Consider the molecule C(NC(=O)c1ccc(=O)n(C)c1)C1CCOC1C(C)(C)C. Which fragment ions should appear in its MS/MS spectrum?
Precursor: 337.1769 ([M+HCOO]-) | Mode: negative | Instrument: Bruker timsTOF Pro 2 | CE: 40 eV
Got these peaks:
108.046 ... 100 = C6H6NO-
291.172 ... 65 = C16H23N2O3-
151.050 ... 8 = C7H7N2O2-
107.038 ... 4 = C6H5NO-
